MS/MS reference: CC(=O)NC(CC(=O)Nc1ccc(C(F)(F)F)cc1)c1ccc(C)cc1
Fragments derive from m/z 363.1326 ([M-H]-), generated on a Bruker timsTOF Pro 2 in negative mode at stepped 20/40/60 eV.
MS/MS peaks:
mz,intensity,formula
160.0377,999,C7H5F3N-
304.0955,122,C17H13F3NO-
321.1241,78,C17H16F3N2O-
363.1322,601,C19H18F3N2O2-
CCS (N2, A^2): 197.6
